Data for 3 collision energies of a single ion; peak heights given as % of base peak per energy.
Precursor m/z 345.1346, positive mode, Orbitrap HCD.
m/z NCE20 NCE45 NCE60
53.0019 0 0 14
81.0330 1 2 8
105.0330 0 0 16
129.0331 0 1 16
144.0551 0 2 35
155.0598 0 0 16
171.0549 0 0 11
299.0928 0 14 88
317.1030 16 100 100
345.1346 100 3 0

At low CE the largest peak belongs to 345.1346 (C20H17N4O2+); by high CE, 317.1030 (C18H13N4O2+) is largest.
1. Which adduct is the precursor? [M+H]+
2. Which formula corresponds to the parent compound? C20H16N4O2
3. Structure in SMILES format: c1(-c2ccccc2)nc2ncc(C(=O)OCC)c(-c3ccccc3)n2n1
4. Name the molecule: ethyl 2,7-diphenyl[1,2,4]triazolo[1,5-a]pyrimidine-6-carboxylate
